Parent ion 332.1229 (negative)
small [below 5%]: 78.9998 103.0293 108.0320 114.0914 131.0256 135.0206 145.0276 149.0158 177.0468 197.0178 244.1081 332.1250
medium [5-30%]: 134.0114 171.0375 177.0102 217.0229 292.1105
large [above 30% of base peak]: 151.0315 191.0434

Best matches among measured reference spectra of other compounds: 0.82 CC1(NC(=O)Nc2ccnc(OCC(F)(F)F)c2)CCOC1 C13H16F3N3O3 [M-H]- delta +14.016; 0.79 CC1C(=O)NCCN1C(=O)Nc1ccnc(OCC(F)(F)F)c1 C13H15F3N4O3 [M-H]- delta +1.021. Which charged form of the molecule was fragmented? [M-H]-. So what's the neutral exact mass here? 333.1300. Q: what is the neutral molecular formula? C14H18F3N3O3. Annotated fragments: 292.1105 C14H15FN3O3-; 217.0229 C8H4F3N2O2-; 191.0434 C7H6F3N2O-; 177.0102 C8H2FN2O2-; 171.0375 C7H5F2N2O-; 151.0315 C7H4FN2O-; 134.0114 C6H2N2O2-; 78.9998 C2HF2O-. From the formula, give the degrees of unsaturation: 6. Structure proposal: CCC1COCCN1C(=O)Nc1ccnc(OCC(F)(F)F)c1. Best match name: 3-ethyl-N-[2-(2,2,2-trifluoroethoxy)pyridin-4-yl]morpholine-4-carboxamide. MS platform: Bruker timsTOF Pro 2. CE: 40 eV. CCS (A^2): 189.1.
